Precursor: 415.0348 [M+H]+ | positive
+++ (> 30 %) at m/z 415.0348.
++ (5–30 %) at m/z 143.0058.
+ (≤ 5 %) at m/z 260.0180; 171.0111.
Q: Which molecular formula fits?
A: C17H16ClFN2O3S2
Q: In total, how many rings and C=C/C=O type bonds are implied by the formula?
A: 10
Q: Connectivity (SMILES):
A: COc1ccc(S(=O)(=O)N2CCN=C2SCc2c(F)cccc2Cl)cc1
Q: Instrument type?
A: Orbitrap ID-X
Q: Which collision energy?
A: NCE 15%
